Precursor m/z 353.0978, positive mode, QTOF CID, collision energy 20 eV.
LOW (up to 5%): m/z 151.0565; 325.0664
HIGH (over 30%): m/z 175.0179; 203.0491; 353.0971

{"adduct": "[M+H]+", "neutral_mass": "352.0893", "precursor_ion": "C16H18FN2O4S+", "fragments": "325.0664 C14H14FN2O4S+", "neutral_losses": "C2H4 (ethylene) to 325.0664", "formula": "C16H17FN2O4S", "rdbe": "9", "groups": "sulfonamide; benzene ring; pyridine; aryl fluoride", "smiles": "c1cc(S(=O)(=O)NC2CCOc3ccc(F)cc32)cnc1OCC"}
